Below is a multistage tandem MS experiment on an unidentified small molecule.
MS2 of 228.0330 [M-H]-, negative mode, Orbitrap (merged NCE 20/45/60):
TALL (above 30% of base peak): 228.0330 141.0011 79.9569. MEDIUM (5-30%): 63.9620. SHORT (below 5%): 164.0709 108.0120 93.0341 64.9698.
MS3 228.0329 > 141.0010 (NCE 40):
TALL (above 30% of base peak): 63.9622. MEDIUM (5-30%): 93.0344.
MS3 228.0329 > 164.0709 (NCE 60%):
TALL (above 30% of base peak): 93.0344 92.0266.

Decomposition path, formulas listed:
C9H10NO4S- -(C3H5NO2)-> C6H5O2S-
Q: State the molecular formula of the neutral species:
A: C9H11NO4S
Q: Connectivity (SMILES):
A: c1cccc(S(=O)(=O)N(C)C)c1C(=O)O
Q: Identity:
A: 2-(dimethylsulfamoyl)benzoic acid
